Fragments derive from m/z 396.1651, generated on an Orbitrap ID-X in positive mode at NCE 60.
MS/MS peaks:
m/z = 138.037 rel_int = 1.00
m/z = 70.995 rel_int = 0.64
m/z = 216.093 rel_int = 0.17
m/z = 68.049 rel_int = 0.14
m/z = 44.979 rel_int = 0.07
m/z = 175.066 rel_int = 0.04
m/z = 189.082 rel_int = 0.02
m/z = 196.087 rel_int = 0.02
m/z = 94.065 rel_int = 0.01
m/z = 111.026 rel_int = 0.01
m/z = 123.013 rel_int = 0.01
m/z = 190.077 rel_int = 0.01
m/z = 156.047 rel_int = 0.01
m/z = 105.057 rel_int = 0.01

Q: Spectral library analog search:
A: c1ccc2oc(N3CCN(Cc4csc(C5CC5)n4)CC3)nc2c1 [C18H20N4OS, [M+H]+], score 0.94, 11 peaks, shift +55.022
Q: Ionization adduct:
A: [M+H]+
Q: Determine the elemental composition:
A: C21H22FN5S
Q: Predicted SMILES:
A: Fc1c(-c2ccccc2)ncnc1N1CCN(Cc2csc(C3CC3)n2)CC1
